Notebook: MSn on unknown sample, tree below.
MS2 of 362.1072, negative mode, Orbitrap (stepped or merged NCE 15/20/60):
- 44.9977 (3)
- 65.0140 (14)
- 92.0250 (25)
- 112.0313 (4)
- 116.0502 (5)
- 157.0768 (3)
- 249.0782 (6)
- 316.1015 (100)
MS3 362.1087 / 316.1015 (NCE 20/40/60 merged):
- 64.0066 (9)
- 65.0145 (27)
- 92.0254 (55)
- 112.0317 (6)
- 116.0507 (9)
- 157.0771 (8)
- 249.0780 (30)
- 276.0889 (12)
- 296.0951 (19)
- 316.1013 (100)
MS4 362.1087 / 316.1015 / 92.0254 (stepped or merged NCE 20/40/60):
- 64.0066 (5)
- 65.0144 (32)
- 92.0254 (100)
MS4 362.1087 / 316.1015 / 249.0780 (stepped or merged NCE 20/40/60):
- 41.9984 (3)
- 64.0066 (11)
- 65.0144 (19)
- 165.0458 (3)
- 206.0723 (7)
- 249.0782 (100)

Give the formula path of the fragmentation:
C16H14F2N5O3-, minus CH2O2 gives C15H12F2N5O-, minus C11H10F2N2O gives C4H2N3-
C16H14F2N5O3-, minus CH2O2 gives C15H12F2N5O-, minus CH3F2N gives C14H9N4O-
1. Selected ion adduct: [M+HCOO]-
2. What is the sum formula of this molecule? C15H13F2N5O
3. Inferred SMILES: Cc1nn(-c2ccccc2)cc1C(=O)Nc1cnn(C(F)F)c1
